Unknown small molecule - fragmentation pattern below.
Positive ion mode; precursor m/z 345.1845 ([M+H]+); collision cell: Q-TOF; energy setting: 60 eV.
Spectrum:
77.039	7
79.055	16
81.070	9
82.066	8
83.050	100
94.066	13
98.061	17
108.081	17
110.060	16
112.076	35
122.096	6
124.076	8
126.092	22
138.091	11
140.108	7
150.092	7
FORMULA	C16H28N2O4S
SMILES	C1(C)OC(C)CC1C(=O)N1CCOC2(CCS(=O)(=NC)CC2)C1
